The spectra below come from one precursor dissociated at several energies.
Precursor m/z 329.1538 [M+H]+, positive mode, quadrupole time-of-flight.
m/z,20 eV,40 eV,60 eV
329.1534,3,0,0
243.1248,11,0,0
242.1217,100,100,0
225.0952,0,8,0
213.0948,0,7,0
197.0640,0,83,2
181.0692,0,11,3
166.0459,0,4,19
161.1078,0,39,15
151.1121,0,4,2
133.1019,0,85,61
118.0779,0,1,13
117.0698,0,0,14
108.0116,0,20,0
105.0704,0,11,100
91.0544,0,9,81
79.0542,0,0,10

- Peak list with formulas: 242.1217 C12H20NO2S+, 197.0640 C10H13O2S+, 181.0692 C10H13OS+, 166.0459 C9H10OS+, 133.1019 C10H13+, 118.0779 C9H10+, 117.0698 C9H9+, 108.0116 C2H6NO2S+
- Which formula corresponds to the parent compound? C15H24N2O4S
- Annotation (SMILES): CC(C)(C)c1ccc(S(=O)(=O)CCNC(=O)NCCO)cc1
